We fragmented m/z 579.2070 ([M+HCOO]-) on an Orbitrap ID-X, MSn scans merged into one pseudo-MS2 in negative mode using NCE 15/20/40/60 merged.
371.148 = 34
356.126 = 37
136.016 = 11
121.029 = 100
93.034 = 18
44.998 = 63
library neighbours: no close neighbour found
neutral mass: 534.2101
candidate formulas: C26H33Cl2FN6O (+2.1 ppm), C27H34O11 (-2.5 ppm), C28H38O6S2 (-4.1 ppm); 221 CHNOPSFCl formulas within 5 ppm
formula: C27H34O11
np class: Shikimates and Phenylpropanoids / Lignans
name: Phillyrin
smiles: COc1ccc(C2OCC3C(c4ccc(OC5OC(CO)C(O)C(O)C5O)c(OC)c4)OCC23)cc1OC
main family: Oleaceae
